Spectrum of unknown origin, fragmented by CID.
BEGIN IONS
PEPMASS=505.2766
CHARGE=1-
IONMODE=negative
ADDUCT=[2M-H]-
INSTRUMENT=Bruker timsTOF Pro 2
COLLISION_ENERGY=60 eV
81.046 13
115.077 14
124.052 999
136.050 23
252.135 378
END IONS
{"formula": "C12H19N3O3", "smiles": "C(C)C(CC)(CNC(=O)c1cc(C)[nH]n1)C(=O)O", "name": "2-ethyl-2-{[(5-methyl-1H-pyrazol-3-yl)formamido]methyl}butanoic acid"}
